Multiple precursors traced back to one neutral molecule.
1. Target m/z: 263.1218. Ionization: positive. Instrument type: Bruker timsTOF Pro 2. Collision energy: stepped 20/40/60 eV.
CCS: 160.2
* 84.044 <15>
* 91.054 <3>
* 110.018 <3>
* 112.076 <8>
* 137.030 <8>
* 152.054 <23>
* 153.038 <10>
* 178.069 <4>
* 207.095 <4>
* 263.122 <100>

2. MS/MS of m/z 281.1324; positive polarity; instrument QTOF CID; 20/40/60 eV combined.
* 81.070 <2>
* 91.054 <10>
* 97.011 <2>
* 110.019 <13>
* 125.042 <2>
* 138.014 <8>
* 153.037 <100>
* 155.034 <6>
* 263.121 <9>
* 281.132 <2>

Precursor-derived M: 280.1251 from 263.1218 as [M+H-H2O]+; 280.1251 from 281.1324 as [M+H]+.
Formula	C14H20N2O2S
Fragments	from the [M+H-H2O]+ precursor, 153.038 C8H9OS+; 152.054 C8H10NS+; 137.030 C7H7NS+; 112.076 C6H10NO+; 84.044 C4H6NO+
Smiles	CCc1sc(C(=O)NC2CCNC(=O)CC2)cc1C
Name	5-ethyl-4-methyl-N-(7-oxoazepan-4-yl)thiophene-2-carboxamide
